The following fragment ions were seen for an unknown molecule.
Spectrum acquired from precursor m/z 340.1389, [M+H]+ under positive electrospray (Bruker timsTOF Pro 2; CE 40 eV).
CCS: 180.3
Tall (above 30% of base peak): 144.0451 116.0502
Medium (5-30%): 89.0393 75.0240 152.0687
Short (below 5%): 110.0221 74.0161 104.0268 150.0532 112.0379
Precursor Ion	C15H17F3N5O+
Formula	C15H16F3N5O
Groups	amide, tertiary amine, benzene ring, pyrrolidine, trifluoromethyl
Smiles	O=C(NC1CCN(CC(F)(F)F)C1)c1cccc(-n2ccnn2)c1
